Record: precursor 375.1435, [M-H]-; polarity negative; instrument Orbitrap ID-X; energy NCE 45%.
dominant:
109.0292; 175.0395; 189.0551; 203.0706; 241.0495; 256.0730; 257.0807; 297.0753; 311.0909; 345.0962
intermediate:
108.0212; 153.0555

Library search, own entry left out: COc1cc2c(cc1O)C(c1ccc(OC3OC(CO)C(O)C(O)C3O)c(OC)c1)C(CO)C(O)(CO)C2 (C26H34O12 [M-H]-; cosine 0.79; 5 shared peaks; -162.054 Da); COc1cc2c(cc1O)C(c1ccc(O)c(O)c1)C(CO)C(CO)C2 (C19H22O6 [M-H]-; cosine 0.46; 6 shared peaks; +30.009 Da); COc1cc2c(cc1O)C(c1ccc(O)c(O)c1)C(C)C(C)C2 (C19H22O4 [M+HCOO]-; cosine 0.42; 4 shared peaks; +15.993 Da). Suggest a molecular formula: C20H24O7. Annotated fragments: 257.0807 C15H13O4-; 256.0730 C15H12O4-; 241.0495 C14H9O4-; 203.0706 C12H11O3-; 189.0551 C11H9O3-. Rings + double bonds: 9. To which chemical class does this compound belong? Aryltetralin lignans / 9,9p-dihydroxyaryltetralin lignans. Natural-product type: Shikimates and Phenylpropanoids > Lignans. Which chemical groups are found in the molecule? phenol, alcohol, methoxy, benzene ring. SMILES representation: COc1cc(C2c3cc(O)c(OC)cc3CC(O)(CO)C2CO)ccc1O. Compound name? Cycloolivil.
